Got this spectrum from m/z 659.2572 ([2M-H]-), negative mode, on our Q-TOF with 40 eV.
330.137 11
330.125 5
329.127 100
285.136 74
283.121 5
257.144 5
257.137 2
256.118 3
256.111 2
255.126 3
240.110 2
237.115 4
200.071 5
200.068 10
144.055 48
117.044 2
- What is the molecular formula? C16H18N4O4
- Total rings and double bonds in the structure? 10
- Elucidated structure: O=C(O)CN(C(=O)c1ccc(-n2cncn2)cc1)C1CCOCC1
